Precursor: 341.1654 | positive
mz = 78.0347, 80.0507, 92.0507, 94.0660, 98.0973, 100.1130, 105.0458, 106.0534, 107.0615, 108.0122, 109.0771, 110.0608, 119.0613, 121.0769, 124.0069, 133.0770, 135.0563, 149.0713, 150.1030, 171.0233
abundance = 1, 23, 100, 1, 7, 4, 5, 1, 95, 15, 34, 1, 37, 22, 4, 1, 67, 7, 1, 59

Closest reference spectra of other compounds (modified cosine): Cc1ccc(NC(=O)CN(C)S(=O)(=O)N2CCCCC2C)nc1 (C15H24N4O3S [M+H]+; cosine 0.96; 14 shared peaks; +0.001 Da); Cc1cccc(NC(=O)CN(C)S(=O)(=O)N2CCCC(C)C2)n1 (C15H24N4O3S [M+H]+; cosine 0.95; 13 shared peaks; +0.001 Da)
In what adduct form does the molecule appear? [M+H]+
What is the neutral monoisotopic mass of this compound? 340.1569
What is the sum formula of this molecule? C15H24N4O3S
Which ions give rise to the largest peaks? 135.0563 C7H7N2O+, 121.0769 C7H9N2+, 119.0613 C7H7N2+, 109.0771 C6H9N2+, 108.0122 C2H6NO2S+, 107.0615 C6H7N2+, 92.0507 C6H6N+, 80.0507 C5H6N+
DBE: 6
Any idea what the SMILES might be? Cc1ccc(NC(=O)CN(C)S(=O)(=O)N2CCCC(C)C2)nc1
Name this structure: 2-{methyl[(3-methylpiperidin-1-yl)sulfonyl]amino}-N-(5-methylpyridin-2-yl)acetamide
Which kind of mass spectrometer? Bruker timsTOF Pro 2
Which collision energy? 60 eV
